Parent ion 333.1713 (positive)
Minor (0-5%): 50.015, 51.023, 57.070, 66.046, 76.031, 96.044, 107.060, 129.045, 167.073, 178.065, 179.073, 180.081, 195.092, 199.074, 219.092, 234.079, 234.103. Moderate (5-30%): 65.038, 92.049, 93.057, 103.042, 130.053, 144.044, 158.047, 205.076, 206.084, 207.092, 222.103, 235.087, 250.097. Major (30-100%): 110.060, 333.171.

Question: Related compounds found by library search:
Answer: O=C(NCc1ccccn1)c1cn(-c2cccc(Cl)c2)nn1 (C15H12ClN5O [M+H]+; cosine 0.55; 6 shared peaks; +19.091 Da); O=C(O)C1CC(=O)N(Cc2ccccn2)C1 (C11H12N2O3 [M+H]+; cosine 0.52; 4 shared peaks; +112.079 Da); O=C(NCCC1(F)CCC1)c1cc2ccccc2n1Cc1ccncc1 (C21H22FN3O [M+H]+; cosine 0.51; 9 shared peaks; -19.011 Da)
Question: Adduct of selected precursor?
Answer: [M+H]+
Question: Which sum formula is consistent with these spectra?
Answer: C20H20N4O
Question: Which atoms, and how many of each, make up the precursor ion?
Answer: C20H21N4O+
Question: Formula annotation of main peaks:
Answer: 235.087 C15H11N2O+, 222.103 C14H12N3+, 207.092 C14H11N2+, 206.084 C14H10N2+, 205.076 C14H9N2+, 110.060 C6H8NO+, 93.057 C6H7N+, 92.049 C6H6N+
Question: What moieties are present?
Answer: benzene ring, pyridine, indole
Question: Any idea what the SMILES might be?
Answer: CCCCc1nnc(-c2cc3ccccc3n2Cc2ccccn2)o1
Question: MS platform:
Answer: Orbitrap ID-X, MSn scans merged into one pseudo-MS2
Question: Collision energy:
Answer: NCE 20/40/45/60 merged
